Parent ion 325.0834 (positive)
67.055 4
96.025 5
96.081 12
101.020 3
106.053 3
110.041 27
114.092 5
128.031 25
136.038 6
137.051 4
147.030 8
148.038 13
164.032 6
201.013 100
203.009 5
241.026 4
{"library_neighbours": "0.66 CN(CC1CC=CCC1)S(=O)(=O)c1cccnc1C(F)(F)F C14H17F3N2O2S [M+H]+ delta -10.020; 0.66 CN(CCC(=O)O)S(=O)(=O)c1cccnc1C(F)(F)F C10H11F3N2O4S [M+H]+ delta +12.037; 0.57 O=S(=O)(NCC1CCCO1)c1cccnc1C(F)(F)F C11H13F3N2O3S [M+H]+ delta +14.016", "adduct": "[M+H]+", "candidate_formulas": "C15H17O6P (-0.5 ppm), C12H15F3N2O3S (+1.8 ppm), C17H12N2O5 (+4.6 ppm), C8H17ClF3N4O2P (+9.7 ppm); 86 CHNOPSFCl formulas within 10 ppm", "formula": "C12H15F3N2O3S", "smiles": "CN(CC1(O)CCC1)S(=O)(=O)c1cccnc1C(F)(F)F", "name": "N-[(1-hydroxycyclobutyl)methyl]-N-methyl-2-(trifluoromethyl)pyridine-3-sulfonamide", "instrument": "Bruker timsTOF Pro 2", "collision_energy": "40 eV", "ccs": "162.3"}
